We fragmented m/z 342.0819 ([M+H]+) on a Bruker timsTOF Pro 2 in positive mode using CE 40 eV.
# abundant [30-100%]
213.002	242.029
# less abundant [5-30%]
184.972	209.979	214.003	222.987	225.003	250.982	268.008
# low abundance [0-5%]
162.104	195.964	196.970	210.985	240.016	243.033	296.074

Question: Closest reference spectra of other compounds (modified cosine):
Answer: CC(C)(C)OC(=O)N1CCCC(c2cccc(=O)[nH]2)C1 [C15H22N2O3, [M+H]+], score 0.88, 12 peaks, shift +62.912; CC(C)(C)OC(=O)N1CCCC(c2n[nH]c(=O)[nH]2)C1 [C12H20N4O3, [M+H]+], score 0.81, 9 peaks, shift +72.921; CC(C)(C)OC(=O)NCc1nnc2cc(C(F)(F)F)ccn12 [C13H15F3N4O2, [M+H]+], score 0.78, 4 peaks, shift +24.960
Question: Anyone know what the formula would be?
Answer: C14H20BrN3O2
Question: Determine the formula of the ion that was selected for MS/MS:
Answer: C14H21BrN3O2+
Question: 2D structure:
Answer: CC(C)C(O)C(=O)N1CCCC(c2ncc(Br)cn2)C1
